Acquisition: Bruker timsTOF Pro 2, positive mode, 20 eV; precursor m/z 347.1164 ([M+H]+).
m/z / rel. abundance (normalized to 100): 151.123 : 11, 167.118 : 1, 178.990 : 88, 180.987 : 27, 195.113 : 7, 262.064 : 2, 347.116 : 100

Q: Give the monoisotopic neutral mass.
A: 346.1084
Q: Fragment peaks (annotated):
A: 195.113 C10H15N2O2+; 178.990 C9H4ClO2+; 151.123 C9H15N2+
Q: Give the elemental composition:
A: C18H19ClN2O3
Q: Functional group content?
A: amide; lactam; benzene ring; piperidine; furan; aryl chloride
Q: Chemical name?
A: 1-[1-(7-chloro-1-benzofuran-4-carbonyl)piperidin-3-yl]pyrrolidin-2-one
Q: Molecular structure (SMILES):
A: O=C(c1ccc(Cl)c2occc12)N1CCCC(N2CCCC2=O)C1
